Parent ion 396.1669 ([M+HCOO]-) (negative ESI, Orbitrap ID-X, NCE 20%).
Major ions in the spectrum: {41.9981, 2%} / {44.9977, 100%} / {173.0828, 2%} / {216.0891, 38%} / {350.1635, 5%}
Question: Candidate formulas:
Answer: C16H25ClF3N3 (-0.6 ppm), C19H21N5O2 (-2.4 ppm), C12H26F4N3O2P (-3.4 ppm), C13H26ClN5O4 (+3.9 ppm), C12H26N5O5P (+4.4 ppm); 20 CHNOPSFCl formulas within 5 ppm
Question: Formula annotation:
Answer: C19H21N5O2
Question: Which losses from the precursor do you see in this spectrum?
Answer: CH2O2 (formic acid from the adduct) to 350.1635
Question: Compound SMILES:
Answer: COc1cccc(CCNC(=O)NCc2ccc(-n3ccnc3)nc2)c1
